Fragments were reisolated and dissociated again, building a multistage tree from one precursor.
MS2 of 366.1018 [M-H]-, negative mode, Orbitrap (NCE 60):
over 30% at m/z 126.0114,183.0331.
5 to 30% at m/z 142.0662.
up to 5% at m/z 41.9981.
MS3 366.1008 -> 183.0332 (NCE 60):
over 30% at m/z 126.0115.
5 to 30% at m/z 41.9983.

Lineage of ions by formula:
C20H17ClN3O2- -(C12H9NO)-> C8H8ClN2O-
{"formula": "C20H18ClN3O2", "smiles": "c12ccccc1ccc(CCC(=O)NCC(=O)Nc1ccc(Cl)cc1)n2"}
